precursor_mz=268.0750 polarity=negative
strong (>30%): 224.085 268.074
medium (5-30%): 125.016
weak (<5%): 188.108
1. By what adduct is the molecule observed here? [M-H]-
2. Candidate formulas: C6H16ClN7OS (-1.0 ppm), C13H16ClNO3 (+1.5 ppm), C14H11F4N (-1.8 ppm), C9H9F2N7O (-5.2 ppm), C6H13ClFN7O2 (+7.2 ppm); 24 CHNOPSFCl formulas within 10 ppm
3. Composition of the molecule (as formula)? C13H16ClNO3
4. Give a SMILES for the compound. Cc1cc(Cl)cc(C(=O)NC(C(=O)O)C(C)C)c1
5. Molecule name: (2R)-2-[(3-chloro-5-methylphenyl)formamido]-3-methylbutanoic acid
6. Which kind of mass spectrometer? Bruker timsTOF Pro 2
7. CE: 20/40/60 eV combined
8. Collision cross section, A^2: 167.6
